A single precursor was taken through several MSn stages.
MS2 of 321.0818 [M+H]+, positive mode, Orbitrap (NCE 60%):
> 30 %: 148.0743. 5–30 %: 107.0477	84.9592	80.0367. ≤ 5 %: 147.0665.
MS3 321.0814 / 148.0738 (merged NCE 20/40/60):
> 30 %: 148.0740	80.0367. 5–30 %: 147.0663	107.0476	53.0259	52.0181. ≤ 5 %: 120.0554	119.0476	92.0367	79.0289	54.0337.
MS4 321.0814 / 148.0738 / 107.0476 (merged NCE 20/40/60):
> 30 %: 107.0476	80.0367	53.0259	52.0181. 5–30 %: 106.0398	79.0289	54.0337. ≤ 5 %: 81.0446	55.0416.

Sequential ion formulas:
C14H14FN4O2S+, minus C7H6FO2S gives C7H8N4+, minus C2H3N gives C5H5N3+
formula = C14H13FN4O2S
smiles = n12cccc(NS(=O)(=O)c3ccc(F)c(C)c3)c1nc(C)n2
name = 4-FLUORO-3-METHYL-N-{2-METHYL-[1,2,4]TRIAZOLO[1,5-A]PYRIDIN-8-YL}BENZENE-1-SULFONAMIDE
